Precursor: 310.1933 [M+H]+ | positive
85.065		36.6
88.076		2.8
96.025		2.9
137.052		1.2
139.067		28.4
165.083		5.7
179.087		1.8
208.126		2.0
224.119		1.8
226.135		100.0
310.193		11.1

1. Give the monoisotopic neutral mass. 309.1853
2. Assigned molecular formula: C16H24FN3O2
3. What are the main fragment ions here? 226.135 C11H17FN3O+; 165.083 C9H10FN2+; 139.067 C7H8FN2+; 85.065 C5H9O+
4. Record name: 1-(5-fluoropyridin-2-yl)-4-[2-(oxan-2-yloxy)ethyl]piperazine
5. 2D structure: Fc1ccc(N2CCN(CCOC3CCCCO3)CC2)nc1
6. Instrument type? Bruker timsTOF Pro 2
7. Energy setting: 20/40/60 eV combined
8. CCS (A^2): 171.9
